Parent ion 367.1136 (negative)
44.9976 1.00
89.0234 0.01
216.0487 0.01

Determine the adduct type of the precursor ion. [M+HCOO]-
Neutral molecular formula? C14H13F3N6
Report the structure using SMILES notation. FC(F)(F)c1nnc2ccc(N(C)CCc3ccncc3)nn12
MS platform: Orbitrap ID-X
Which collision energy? NCE 15
